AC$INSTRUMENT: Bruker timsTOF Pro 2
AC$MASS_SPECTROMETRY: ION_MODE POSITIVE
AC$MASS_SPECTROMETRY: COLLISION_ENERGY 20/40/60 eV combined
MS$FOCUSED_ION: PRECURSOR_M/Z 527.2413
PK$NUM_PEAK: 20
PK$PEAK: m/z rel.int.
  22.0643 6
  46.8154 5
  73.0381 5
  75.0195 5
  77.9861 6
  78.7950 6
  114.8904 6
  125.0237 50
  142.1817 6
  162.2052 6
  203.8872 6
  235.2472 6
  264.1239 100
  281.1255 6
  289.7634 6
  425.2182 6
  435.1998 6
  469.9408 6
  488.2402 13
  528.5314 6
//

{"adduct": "[2M+H]+", "formula": "C14H17NO4", "smiles": "O=C(CC1=CCCCC1)NCc1ccc(C(=O)O)o1"}
